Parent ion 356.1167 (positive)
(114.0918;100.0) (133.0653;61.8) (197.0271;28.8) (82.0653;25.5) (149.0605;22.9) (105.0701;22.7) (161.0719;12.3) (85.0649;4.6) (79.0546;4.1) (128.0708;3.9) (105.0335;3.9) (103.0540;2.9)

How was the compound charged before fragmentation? [M+H]+
What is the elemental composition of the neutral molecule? C16H21NO6S
Fragment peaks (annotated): 197.0271 C9H9O3S+, 133.0653 C9H9O+, 114.0918 C6H12NO+, 105.0701 C8H9+, 82.0653 C5H8N+
Identify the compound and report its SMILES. COCC1(C(=O)O)CCCN1S(=O)(=O)c1ccc2c(c1)CCCO2
Instrument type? Bruker timsTOF Pro 2
CE: 40 eV
Collision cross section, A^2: 174.3
